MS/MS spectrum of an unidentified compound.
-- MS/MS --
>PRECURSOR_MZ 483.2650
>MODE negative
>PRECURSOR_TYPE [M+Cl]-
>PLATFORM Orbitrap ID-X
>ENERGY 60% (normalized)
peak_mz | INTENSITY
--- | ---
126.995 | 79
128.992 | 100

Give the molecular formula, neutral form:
C26H36N6O
Which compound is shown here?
N-(1-BENZYLPIPERIDIN-4-YL)-1-[4-(PYRROLIDIN-1-YL)PYRIMIDIN-5-YL]PIPERIDINE-4-CARBOXAMIDE
Elucidated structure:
O=C(NC1CCN(Cc2ccccc2)CC1)C1CCN(c2cncnc2N2CCCC2)CC1
